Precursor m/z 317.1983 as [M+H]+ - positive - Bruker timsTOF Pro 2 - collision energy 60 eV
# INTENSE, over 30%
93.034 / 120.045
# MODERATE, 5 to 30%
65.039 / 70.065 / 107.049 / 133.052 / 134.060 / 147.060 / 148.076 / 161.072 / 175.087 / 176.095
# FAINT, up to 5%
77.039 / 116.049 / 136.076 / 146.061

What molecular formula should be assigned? C17H24N4O2. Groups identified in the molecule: phenol; tertiary amine; aniline nitrogen; benzene ring; piperazine. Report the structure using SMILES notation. CC(C)Cc1nc(CN2CCN(c3ccc(O)cc3)CC2)no1. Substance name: 4-(4-{[5-(2-methylpropyl)-1,2,4-oxadiazol-3-yl]methyl}piperazin-1-yl)phenol.
